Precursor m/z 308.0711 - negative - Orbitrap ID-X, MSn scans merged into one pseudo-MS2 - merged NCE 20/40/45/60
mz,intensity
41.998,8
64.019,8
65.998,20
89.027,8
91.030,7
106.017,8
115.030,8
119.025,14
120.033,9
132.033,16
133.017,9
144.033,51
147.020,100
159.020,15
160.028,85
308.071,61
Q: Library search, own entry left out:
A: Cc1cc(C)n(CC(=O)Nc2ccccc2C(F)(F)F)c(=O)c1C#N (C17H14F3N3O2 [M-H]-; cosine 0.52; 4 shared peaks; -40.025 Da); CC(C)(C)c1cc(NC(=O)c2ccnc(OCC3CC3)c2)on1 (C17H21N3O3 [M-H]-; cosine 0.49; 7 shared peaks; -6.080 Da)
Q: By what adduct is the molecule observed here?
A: [M-H]-
Q: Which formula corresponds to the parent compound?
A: C13H15N3O4S
Q: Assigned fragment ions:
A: 115.030 C7H3N2-, 41.998 CNO-
Q: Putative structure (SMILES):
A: O=c1cnc2cc(S(=O)(=O)N3CCCC(O)C3)ccc2[nH]1
